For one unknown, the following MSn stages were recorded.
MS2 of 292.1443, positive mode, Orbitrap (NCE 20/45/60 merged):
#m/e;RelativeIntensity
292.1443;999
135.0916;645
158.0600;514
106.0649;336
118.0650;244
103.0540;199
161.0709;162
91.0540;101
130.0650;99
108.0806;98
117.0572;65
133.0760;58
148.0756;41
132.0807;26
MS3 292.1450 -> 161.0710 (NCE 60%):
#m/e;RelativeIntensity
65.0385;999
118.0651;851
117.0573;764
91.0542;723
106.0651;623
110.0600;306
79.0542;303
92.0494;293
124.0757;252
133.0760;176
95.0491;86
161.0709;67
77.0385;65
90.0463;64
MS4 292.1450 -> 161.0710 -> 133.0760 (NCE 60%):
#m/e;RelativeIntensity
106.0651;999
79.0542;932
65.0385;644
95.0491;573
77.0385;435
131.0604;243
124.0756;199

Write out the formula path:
C18H18N3O+ -(C9H9N)-> C9H9N2O+ -(CO)-> C8H9N2+
Ionized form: [M+H]+. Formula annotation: C18H17N3O. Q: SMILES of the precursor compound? c12cccc(C)c1[nH]c(C(=O)N1CCc3ncccc3C1)c2.
